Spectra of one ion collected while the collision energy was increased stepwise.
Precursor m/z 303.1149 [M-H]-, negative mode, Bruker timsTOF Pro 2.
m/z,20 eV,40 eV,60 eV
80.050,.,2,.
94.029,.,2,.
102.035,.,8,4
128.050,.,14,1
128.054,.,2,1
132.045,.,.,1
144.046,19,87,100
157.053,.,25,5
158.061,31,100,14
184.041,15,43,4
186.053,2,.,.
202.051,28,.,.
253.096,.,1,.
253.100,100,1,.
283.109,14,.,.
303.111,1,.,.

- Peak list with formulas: 283.109 C16H15N2O3-, 184.041 C11H6NO2-, 158.061 C10H8NO-, 157.053 C10H7NO-, 144.046 C9H6NO-, 128.050 C9H6N-
- Candidate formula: C16H17FN2O3
- SMILES: C1(CO)CC(F)CN1C(=O)Cn1ccc(=O)c2ccccc21
